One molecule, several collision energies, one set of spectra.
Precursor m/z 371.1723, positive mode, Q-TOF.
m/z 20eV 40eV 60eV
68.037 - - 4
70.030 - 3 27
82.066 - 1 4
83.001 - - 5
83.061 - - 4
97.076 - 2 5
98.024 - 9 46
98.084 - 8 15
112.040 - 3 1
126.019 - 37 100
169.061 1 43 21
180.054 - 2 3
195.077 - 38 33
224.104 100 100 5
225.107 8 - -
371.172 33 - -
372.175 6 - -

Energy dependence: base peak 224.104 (C10H14N3O3+) at low CE -> 126.019 (C5H4NO3+) at high CE.
Question: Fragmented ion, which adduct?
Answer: [M+H]+
Question: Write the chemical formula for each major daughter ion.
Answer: 224.104 C10H14N3O3+; 195.077 C9H11N2O3+; 169.061 C7H9N2O3+; 126.019 C5H4NO3+; 98.084 C5H10N2+; 98.024 C4H4NO2+; 70.030 C3H4NO+
Question: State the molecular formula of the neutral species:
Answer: C19H22N4O4
Question: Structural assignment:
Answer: COc1cc(C(=O)N2CCN(CC(=O)N3CCc4ccccc43)CC2)on1
